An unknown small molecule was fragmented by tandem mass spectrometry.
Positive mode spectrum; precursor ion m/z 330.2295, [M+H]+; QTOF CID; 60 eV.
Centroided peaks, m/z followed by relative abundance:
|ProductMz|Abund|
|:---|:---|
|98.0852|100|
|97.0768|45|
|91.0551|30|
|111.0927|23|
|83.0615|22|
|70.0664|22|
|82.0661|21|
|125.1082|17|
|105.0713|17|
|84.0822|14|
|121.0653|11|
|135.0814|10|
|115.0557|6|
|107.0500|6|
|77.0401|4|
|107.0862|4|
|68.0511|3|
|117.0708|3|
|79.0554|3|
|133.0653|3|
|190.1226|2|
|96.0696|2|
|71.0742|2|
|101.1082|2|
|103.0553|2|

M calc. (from [M+H]+): 330.2295 - 1.0073 = 329.2222 Da
10 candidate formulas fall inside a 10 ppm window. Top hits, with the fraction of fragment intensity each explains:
C15H28FN5O2 -1.5 ppm, 96%
C18H27N5O +2.0 ppm, 100%
C16H32N3O2P -3.0 ppm, 96%
C15H31N5OS -8.2 ppm, 96%
The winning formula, C18H27N5O, shows a +2.0 ppm deviation and RDBE 8.
So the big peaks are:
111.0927 C6H11N2+, loss of C12H17N3O
98.0852 C5H10N2+, loss of C13H18N3O
97.0768 C5H9N2+, loss of C13H19N3O
91.0551 C7H7+, loss of C11H21N5O
83.0615 C4H7N2+, loss of C14H21N3O
82.0661 C5H8N+, loss of C13H20N4O
70.0664 C4H8N+, loss of C14H20N4O
Fragment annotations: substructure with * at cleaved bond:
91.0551 *c1ccccc1C
83.0615 *N1CCN(*)CC1
Compound: C1CN(Cc2nnc(C)n2C)CCN1CCOc1ccccc1C; Formula: C18H27N5O
